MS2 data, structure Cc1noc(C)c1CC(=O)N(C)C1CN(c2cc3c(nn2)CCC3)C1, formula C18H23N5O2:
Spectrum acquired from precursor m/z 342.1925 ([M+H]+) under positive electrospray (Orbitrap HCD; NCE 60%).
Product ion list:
68.0494 5 C4H6N+
70.0650 6 C4H8N+
110.0600 6 C6H8NO+
146.0713 10 C8H8N3+
148.0869 15 C8H10N3+
174.1027 100 C10H12N3+
199.0980 8 C11H11N4+
227.1294 13 C13H15N4+
